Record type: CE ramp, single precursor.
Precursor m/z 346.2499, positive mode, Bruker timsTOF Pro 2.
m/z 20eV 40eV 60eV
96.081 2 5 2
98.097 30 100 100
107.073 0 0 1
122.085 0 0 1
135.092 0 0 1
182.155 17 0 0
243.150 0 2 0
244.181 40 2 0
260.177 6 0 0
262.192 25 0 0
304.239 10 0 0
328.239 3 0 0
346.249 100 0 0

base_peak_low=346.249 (C20H32N3O2+); base_peak_high=98.097 (C6H12N+)
ADDUCT	[M+H]+
FORMULA	C20H31N3O2
SMILES	CC(=O)Nc1cc(NCC2CCN(C(=O)C(C)(C)C)CC2)ccc1C
